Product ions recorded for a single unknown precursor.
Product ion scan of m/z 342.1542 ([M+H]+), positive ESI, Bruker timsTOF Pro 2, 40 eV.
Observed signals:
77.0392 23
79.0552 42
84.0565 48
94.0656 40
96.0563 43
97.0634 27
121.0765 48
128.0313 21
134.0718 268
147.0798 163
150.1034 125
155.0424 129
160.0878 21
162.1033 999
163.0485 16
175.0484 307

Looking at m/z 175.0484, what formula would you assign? C7H6F3N2+
Which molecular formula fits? C15H18F3N5O
Unsaturation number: 8
Structure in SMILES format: C1(c2nnc(C)[nH]2)CC(O)C(CNc2cccc(C(F)(F)F)n2)C1
